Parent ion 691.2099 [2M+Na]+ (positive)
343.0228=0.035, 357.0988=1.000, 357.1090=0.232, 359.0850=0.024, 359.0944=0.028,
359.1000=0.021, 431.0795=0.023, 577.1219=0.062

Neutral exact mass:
334.1100
Suggest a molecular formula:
C15H18N4O3S
From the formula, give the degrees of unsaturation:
9
Instrument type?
Bruker timsTOF Pro 2
Which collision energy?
40 eV
Collision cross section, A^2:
239.3
